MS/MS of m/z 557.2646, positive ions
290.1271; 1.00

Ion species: [2M+Na]+
What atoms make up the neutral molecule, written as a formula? C16H17N3O
Which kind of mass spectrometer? Bruker timsTOF Pro 2
CE: 20 eV
CCS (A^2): 224.0
